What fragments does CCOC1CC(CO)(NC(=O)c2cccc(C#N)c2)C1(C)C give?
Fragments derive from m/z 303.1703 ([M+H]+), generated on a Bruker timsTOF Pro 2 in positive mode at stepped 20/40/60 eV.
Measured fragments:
dominant (>30%): 102.0347	130.0312 | intermediate (5-30%): 93.0704	111.0812	147.0565	239.1185	257.1297	303.1711
